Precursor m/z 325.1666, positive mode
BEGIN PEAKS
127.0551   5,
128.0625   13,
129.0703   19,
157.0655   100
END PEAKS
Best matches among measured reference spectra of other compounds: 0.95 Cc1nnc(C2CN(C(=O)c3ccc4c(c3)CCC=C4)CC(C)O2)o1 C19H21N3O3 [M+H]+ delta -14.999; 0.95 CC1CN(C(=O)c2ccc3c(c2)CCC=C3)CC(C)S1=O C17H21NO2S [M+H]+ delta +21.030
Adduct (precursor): [M+H]+
Monoisotopic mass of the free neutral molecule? 324.1586
Possible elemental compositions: C15H21FN4O3 (-1.4 ppm), C18H20N4O2 (+2.2 ppm), C14H25FO7 (+2.8 ppm), C13H20F4N4O (+6.2 ppm); 34 CHNOPSFCl formulas within 10 ppm
Anyone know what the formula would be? C18H20N4O2
Main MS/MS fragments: 157.0655 C11H9O+, 129.0703 C10H9+, 128.0625 C10H8+, 127.0551 C10H7+
Which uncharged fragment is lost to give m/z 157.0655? C7H12N4O
Resolved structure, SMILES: O=C(c1ccc2c(c1)CCC=C2)N1CCCCC1c1nc(=O)[nH][nH]1
Compound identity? 5-[1-(7,8-dihydronaphthalene-2-carbonyl)piperidin-2-yl]-2,3-dihydro-1H-1,2,4-triazol-3-one
Instrument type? Bruker timsTOF Pro 2
CE: 40 eV
CCS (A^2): 178.9
